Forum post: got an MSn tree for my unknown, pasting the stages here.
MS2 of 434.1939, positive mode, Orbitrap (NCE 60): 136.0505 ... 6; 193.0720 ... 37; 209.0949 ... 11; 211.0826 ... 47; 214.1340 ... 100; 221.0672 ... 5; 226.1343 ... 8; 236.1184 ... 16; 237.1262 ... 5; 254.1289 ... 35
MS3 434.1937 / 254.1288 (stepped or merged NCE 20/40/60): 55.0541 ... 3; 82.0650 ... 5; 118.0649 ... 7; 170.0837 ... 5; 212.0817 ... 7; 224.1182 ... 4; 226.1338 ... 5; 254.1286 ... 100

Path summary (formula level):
C22H24N7O3+, minus C7H8N4O2 gives C15H16N3O+
{"adduct": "[M+H]+", "formula": "C22H23N7O3", "smiles": "Cn1c(=O)c2c(ncn2CC(=O)Nc2ccccc2-c2cn3c(n2)CCCC3)n(C)c1=O"}
